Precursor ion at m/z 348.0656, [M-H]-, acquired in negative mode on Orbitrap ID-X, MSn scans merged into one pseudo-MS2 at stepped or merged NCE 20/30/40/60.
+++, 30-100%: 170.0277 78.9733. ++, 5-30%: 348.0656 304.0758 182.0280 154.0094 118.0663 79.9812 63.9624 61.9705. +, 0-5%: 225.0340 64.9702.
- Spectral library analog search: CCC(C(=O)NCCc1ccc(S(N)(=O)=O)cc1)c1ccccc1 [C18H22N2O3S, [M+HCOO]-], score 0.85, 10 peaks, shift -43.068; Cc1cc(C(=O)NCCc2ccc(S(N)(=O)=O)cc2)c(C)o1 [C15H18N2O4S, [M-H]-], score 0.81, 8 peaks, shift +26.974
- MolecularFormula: C15H15N3O5S
- Deduce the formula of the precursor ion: C15H14N3O5S-
- Neutral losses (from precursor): CO2 (carbon dioxide) to 304.0758
- Connectivity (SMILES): c1(CCNC(=O)c2ccnc(C(=O)O)c2)ccc(S(N)(=O)=O)cc1
